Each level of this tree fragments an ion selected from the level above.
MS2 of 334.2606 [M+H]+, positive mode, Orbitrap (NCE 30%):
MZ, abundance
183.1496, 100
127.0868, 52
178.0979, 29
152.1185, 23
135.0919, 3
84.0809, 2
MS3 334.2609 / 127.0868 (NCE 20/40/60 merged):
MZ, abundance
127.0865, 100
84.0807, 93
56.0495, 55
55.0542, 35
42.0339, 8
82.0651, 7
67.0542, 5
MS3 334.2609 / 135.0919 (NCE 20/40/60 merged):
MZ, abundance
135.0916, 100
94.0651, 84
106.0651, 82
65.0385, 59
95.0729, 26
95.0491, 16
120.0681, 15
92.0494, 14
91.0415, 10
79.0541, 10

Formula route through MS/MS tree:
C18H32N5O+, minus C12H21N3 gives C6H11N2O+
C18H32N5O+, minus C10H21N3O gives C8H11N2+
{"formula": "C18H31N5O", "smiles": "CN(C)c1cccc(CNC(=O)NC2CCN(C(C)(C)C)CC2)n1"}
